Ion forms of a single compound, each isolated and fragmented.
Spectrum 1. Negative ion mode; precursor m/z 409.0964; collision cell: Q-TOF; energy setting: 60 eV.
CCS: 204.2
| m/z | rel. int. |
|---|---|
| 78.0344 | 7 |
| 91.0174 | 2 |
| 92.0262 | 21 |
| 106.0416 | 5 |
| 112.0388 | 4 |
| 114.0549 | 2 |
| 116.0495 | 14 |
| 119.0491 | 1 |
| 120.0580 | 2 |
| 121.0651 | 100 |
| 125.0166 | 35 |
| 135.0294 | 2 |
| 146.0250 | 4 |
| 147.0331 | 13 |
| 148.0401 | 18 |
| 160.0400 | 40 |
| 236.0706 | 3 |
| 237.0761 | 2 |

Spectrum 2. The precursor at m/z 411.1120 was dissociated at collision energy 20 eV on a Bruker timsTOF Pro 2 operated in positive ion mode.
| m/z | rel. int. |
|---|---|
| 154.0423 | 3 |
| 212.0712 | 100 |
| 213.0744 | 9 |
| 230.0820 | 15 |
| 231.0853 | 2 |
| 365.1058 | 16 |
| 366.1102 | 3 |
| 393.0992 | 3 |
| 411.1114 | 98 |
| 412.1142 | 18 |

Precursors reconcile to 410.1037 from 409.0964 as [M-H]-, 410.1047 from 411.1120 as [M+H]+.
FORMULA	C22H19ClN2O4
FRAGMENTS	from the [M+H]+ precursor, 365.1058 C21H18ClN2O2+; 212.0712 C13H10NO2+; 154.0423 C8H9ClN+
SMILES	O=C(NC(Cc1ccccc1Cl)C(=O)O)c1cccc(OCc2cccnc2)c1
